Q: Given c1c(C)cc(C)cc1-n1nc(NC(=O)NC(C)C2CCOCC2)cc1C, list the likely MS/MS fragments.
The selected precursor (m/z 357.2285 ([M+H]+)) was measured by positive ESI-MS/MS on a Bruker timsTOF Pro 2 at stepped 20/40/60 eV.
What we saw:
Intense (30-100%): 202.135 [C12H16N3+] / 228.114 [C13H14N3O+] / 357.229 [C20H29N4O2+]
Moderate (5-30%): 95.086 [C7H11+] / 113.097 [C7H13O+] / 144.079 / 145.089 / 158.097 / 159.094 / 160.107 / 161.108 / 170.084 [C11H10N2+] / 185.106 / 245.140 [C13H17N4O+]
Faint (0-5%): 120.081 [C8H10N+] / 130.066 / 143.072 / 172.064 / 186.103 [C11H12N3+] / 188.083 [C10H10N3O+]
Ion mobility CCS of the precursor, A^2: 201.3
